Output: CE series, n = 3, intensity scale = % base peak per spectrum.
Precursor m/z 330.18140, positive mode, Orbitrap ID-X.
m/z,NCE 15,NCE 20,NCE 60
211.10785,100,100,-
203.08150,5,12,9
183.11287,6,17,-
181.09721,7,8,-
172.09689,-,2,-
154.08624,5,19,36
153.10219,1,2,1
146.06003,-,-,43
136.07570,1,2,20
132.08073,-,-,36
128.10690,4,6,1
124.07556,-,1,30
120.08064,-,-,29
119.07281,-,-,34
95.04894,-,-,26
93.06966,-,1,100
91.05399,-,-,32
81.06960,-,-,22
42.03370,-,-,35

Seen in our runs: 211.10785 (C10H15N2O3+) tops the low-energy scan, 93.06966 (C7H9+) tops the high-energy scan.
Question: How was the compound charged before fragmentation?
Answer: [M+H]+
Question: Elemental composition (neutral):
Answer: C18H23N3O3
Question: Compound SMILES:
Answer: C1Cc2ccccc2N1C(=O)CNC(=O)N1CCC2(CCO2)CC1
